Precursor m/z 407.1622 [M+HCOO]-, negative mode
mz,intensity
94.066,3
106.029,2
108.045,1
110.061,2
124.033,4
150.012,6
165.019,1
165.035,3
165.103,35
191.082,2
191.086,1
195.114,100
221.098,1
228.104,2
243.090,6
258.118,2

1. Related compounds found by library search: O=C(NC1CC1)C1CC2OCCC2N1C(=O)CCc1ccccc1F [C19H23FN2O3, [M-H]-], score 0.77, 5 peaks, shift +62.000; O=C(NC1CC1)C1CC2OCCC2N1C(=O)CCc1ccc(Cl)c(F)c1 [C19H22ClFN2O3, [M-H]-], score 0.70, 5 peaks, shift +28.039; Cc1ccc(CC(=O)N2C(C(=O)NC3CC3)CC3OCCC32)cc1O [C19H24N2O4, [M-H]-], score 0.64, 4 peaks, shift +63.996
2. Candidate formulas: C19H23FN2O4 (-0.5 ppm), C10H25F2N6O4P (-0.8 ppm), C11H25ClF2N6O3 (-1.3 ppm), C18H26F3O2P (+4.8 ppm), C13H25F3N2O6 (-6.8 ppm); 75 CHNOPSFCl formulas within 10 ppm
3. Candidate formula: C19H23FN2O4
4. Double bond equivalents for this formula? 9
5. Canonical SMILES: C(C(=O)N1C(C(=O)NC2CC2)CC2OCCC21)c1ccc(OC)cc1F
6. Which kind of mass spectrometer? Bruker timsTOF Pro 2
7. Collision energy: 40 eV
8. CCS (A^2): 194.9
